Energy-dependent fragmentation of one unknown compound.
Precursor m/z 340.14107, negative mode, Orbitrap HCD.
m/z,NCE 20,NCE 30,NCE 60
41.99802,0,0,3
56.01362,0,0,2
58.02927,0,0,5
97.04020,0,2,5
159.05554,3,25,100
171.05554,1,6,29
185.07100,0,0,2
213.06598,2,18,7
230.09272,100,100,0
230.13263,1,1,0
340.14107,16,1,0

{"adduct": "[M-H]-", "fragments": "230.09272 C12H12N3O2-; 213.06598 C12H9N2O2-; 171.05554 C10H7N2O-", "formula": "C17H19N5O3", "smiles": "Cc1noc(CCNC(=O)CCCc2nc(=O)c3ccccc3[nH]2)n1"}
